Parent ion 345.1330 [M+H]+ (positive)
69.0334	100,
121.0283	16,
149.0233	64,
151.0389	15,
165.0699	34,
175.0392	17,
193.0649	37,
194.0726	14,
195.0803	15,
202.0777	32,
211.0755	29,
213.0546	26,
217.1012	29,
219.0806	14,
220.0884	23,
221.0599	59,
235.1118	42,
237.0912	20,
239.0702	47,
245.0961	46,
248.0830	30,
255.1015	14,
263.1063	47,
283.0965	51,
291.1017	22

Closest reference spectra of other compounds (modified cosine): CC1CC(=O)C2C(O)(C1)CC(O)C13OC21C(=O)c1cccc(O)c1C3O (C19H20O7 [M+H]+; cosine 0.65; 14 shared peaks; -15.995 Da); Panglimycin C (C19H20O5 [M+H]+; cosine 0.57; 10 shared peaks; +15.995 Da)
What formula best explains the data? C19H20O6
Peak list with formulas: 221.0599 C15H9O2+; 149.0233 C8H5O3+; 69.0334 C4H5O+
Class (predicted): Benzenoids > Tetralins
What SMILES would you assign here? CC1CC(=O)C2=C(C1)CC(O)C1(O)C2C(=O)c2cccc(O)c2C1O
Name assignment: Elmycin A
Which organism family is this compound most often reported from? Streptomycetaceae
Instrument: Orbitrap ID-X
Collision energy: NCE 60%
